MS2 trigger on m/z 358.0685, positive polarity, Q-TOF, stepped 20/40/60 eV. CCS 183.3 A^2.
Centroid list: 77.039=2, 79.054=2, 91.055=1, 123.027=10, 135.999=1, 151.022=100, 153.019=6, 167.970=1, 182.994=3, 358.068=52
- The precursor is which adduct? [M+H]+
- Composition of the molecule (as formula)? C17H15N3O2S2
- What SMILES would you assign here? COc1cccc(-c2nsc(NC(=O)c3ccccc3SC)n2)c1
